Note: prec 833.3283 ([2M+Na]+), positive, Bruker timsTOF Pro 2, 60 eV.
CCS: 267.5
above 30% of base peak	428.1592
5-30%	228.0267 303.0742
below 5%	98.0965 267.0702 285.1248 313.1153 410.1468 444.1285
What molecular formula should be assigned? C23H23N3O4. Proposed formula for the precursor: C46H46N6NaO8+. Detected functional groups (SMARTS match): amide, imide, benzene ring. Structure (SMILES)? CC(C)(C(=O)Nc1ccccc1)N(C(=O)CN1C(=O)c2ccccc2C1=O)C1CC1.
